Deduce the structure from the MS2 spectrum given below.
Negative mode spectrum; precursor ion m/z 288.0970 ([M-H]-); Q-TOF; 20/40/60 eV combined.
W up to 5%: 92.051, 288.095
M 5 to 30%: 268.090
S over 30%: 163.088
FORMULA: C12H14F3N3O2
SMILES: CN(CC(=O)NC(=O)NCC(F)(F)F)c1ccccc1
